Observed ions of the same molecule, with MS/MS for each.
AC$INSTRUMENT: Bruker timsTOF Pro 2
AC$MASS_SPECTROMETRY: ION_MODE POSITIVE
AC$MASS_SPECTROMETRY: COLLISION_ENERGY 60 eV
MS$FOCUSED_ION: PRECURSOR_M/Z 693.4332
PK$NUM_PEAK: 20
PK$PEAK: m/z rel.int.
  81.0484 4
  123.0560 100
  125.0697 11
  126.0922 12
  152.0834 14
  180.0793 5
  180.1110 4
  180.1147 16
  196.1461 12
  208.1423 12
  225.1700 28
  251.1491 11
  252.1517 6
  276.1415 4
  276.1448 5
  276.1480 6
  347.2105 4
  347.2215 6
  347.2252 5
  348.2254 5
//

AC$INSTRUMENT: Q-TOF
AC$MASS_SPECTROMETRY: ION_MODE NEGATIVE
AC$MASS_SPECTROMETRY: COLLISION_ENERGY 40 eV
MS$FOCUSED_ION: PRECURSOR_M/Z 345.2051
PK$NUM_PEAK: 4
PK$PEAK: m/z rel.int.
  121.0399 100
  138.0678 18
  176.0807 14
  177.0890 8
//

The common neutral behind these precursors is 346.2130 from 693.4332 as [2M+H]+, 346.2124 from 345.2051 as [M-H]-.
So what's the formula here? C17H26N6O2
Identify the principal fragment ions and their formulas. from the [2M+H]+ precursor, 225.1700 C11H21N4O+; 180.1147 C9H14N3O+; 152.0834 C7H10N3O+; 126.0922 C7H12NO+; 123.0560 C6H7N2O+
What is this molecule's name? N-{[(2S,3S)-4-ethyl-3-(1-methyl-1H-pyrazol-5-yl)morpholin-2-yl]methyl}-3-(1H-imidazol-4-yl)propanamide
SMILES: CCN1CCOC(CNC(=O)CCc2c[nH]cn2)C1c1ccnn1C
